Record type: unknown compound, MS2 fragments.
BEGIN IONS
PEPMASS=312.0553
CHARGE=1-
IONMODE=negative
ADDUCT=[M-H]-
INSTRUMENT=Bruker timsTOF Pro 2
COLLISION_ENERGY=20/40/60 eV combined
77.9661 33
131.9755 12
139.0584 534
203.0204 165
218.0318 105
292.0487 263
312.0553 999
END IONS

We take [M-H]-, so the intact neutral weighs 312.0553 + 1.0073 = 313.0626 Da.
Mass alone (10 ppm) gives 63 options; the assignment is C11H17F2NO3S2, error +2.5 ppm, RDBE 3.
Fragments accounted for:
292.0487 C11H15FNO3S2-, loss of hydrogen fluoride (FH)
218.0318 C8H12NO2S2-, loss of C3H4F2O
203.0204 C8H11O2S2-, loss of C3H5F2NO
139.0584 C8H11S-, loss of C3H5F2NO3S
77.9661 NO2S-, loss of C11H16F2OS
Bond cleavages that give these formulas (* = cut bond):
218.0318 *NS(=O)(=O)c1ccc(C(C)(C)C)s1
203.0204 *S(=O)(=O)c1ccc(C(C)(C)C)s1
139.0584 *c1ccc(C(C)(C)C)s1
77.9661 *NS(*)(=O)=O
Formula C11H17F2NO3S2 - structure s1c(C(C)(C)C)ccc1S(=O)(=O)NCC(F)(F)CO.
